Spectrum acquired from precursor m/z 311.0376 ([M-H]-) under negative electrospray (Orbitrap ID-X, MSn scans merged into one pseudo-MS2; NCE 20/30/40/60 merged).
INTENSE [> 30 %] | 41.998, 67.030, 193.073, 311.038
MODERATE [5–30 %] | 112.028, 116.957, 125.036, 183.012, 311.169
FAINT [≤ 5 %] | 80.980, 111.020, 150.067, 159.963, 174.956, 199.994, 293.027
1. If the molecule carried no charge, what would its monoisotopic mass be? 312.0448
2. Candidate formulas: C12H13ClN4O2S (+0.3 ppm), C8H3F3N10O (+1.7 ppm), C18H13FS2 (+1.9 ppm), C10H12N6O2S2 (-4.6 ppm); 41 CHNOPSFCl formulas within 5 ppm
3. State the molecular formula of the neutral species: C12H13ClN4O2S
4. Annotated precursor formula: C12H12ClN4O2S-
5. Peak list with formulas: 193.073 C8H9N4O2-, 67.030 C3H3N2-, 41.998 CNO-
6. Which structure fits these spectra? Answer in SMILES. CC(Cn1cccn1)(NC(=O)c1cscc1Cl)C(N)=O
